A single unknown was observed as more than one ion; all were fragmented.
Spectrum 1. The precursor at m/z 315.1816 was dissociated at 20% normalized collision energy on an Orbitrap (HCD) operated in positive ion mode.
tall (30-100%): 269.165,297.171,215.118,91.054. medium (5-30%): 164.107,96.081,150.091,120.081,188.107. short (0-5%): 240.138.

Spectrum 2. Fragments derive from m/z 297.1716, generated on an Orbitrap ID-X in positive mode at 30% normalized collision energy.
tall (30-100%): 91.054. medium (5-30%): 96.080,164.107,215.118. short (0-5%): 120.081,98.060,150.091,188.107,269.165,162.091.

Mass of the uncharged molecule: 314.1743 from 315.1816 as [M+H]+; 314.1749 from 297.1716 as [M+H-H2O]+.
{"formula": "C17H22N4O2", "fragments": "from the [M+H]+ precursor, 297.171 C17H21N4O+; 164.107 C10H14NO+; 150.091 C9H12NO+; 96.081 C6H10N+; 91.054 C7H7+", "smiles": "CC(C)(O)c1cn(CC2CC(=O)N(Cc3ccccc3)C2)nn1"}
